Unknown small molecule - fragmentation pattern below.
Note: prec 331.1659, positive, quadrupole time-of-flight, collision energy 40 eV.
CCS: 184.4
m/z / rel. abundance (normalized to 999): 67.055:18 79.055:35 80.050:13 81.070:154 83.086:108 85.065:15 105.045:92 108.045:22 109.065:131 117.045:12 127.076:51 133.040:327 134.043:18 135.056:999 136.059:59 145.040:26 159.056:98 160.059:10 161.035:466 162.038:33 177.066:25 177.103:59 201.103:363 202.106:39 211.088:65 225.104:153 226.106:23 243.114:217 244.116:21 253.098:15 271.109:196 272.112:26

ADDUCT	[M+H]+
FORMULA	C18H22N2O4
SMILES	CC(C)Oc1ccc(C#N)cc1NC(=O)CC1(C(=O)O)CCCC1
NAME	1-({[5-cyano-2-(propan-2-yloxy)phenyl]carbamoyl}methyl)cyclopentane-1-carboxylic acid
